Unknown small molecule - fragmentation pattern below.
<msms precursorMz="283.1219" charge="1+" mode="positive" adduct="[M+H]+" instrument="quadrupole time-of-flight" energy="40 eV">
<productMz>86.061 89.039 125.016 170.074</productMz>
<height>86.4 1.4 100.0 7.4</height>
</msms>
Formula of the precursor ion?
C14H20ClN2O2+
MS2 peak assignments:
170.074 C9H13ClN+, 125.016 C7H6Cl+, 86.061 C4H8NO+
Assigned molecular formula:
C14H19ClN2O2
What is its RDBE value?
6
Anyone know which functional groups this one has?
amide; secondary amine; benzene ring; morpholine; aryl chloride
Candidate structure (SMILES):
Clc1ccccc1CN(CC)C(=O)C1COCCN1
